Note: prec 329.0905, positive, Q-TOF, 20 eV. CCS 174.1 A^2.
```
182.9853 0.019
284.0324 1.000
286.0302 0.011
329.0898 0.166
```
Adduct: [M+H]+. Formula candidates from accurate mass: C10H13ClF4N6 (+1.8 ppm), C14H17ClN2O5 (+1.9 ppm), C8H17F4N2O5P (+6.4 ppm), C13H20ClF2O3P (+7.8 ppm), C11H17FO10 (+8.1 ppm); 82 CHNOPSFCl formulas within 10 ppm. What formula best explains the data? C14H17ClN2O5. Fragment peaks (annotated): 284.0324 C12H11ClNO5+. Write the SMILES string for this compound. CN(C)CCN(CC(=O)O)C(=O)c1cc(Cl)c2c(c1)OCO2.
